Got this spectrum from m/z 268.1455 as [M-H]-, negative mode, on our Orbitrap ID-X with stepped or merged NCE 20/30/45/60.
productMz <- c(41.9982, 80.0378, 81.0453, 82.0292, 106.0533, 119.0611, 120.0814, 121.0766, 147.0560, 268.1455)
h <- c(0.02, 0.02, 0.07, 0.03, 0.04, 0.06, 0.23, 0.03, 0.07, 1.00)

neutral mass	269.1528
precursor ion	C16H18N3O-
formula	C16H19N3O
smiles	Cc1ccc(NC(=O)C2CC2c2cncn2C)cc1C
